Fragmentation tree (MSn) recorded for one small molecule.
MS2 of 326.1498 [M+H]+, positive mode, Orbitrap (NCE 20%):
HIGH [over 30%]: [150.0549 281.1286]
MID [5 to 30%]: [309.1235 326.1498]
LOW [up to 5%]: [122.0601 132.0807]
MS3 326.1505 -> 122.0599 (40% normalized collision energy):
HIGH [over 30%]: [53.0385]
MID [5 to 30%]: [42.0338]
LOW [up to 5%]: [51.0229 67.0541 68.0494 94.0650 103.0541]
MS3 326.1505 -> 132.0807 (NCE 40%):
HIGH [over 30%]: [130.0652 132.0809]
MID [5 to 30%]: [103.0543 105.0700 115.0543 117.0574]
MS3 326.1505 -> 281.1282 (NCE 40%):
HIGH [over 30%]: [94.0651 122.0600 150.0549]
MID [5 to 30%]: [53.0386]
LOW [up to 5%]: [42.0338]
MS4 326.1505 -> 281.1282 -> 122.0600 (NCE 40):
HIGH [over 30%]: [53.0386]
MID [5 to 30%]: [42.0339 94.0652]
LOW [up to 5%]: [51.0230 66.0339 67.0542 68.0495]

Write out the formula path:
C18H20N3O3+ -(C11H12N2O2)-> C7H8NO+
C18H20N3O3+ -(C9H10N2O3)-> C9H10N+
C18H20N3O3+ -(CH3NO)-> C17H17N2O2+ -(C10H9NO)-> C7H8NO+
Formula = C18H19N3O3
Smiles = Cc1nc(C2CC2)oc1C(=O)N1Cc2ccccc2CC1C(N)=O
